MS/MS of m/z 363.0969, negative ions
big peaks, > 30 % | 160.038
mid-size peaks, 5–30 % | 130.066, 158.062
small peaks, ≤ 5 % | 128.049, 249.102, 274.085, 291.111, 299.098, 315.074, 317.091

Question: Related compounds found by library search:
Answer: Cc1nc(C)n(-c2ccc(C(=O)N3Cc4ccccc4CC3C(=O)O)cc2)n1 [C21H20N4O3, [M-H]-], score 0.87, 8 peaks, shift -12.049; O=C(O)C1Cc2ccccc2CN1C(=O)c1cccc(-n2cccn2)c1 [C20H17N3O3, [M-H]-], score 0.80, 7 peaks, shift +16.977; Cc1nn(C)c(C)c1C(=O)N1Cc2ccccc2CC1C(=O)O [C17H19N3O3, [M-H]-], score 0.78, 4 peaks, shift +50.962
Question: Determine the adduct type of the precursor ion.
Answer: [M-H]-
Question: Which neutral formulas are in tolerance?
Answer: C21H17FN2OS (-1.1 ppm), C18H15F3N2O3 (+1.9 ppm), C16H17F5N2S (+2.5 ppm), C15H16N4O7 (+6.3 ppm), C9H19ClF2N6O5 (-8.7 ppm); 132 CHNOPSFCl formulas within 10 ppm
Question: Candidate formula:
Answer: C18H15F3N2O3
Question: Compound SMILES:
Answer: C1c2ccccc2CN(C(=O)c2ccc(C(F)(F)F)nc2C)C1C(=O)O
Question: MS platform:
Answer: Bruker timsTOF Pro 2
Question: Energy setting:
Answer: 40 eV
Question: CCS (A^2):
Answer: 183.5
